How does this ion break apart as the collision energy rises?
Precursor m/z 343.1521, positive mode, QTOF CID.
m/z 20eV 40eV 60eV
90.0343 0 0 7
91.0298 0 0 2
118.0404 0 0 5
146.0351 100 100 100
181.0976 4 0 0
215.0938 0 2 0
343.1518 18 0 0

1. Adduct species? [M+H]+
2. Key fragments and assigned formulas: 146.0351 C7H4N3O+
3. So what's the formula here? C16H18N6O3
4. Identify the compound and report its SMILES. CCn1cc(OC2COCC2NC(=O)c2cnn3ncccc23)cn1
